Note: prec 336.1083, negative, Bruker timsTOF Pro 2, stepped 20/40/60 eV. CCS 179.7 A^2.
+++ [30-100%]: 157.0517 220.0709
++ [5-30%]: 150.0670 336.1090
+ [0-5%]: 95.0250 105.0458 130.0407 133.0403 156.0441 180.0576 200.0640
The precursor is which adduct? [M-H]-. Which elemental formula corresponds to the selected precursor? C15H13F3N5O-. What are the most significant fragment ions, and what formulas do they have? 220.0709 C8H9F3N3O-, 157.0517 C8H5N4-, 150.0670 C7H8N3O-. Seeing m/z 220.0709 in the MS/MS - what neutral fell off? C7H4N2. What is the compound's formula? C15H14F3N5O. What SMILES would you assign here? FC(F)(F)CN1CCC(c2nc(-c3nccc4[nH]ccc34)no2)C1.
